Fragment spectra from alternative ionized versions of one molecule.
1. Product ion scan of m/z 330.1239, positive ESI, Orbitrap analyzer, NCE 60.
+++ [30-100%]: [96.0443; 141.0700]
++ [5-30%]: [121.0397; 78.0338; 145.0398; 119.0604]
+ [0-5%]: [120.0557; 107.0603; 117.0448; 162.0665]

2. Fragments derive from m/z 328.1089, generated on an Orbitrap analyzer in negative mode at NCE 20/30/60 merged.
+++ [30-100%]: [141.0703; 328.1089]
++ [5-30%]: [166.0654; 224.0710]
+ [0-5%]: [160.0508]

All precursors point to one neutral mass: 329.1166 from 330.1239 as [M+H]+, 329.1162 from 328.1089 as [M-H]-.
Question: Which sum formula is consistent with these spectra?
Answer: C20H15N3O2
Question: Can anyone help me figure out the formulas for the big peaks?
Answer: from the [M+H]+ precursor, 145.0398 C8H5N2O+; 141.0700 C11H9+; 119.0604 C7H7N2+; 78.0338 C5H4N+
Question: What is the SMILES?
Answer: O=C(Cc1cccc2ccccc12)Nc1cc(-c2ccccn2)no1
Question: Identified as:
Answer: 2-(NAPHTHALEN-1-YL)-N-[3-(PYRIDIN-2-YL)-1,2-OXAZOL-5-YL]ACETAMIDE
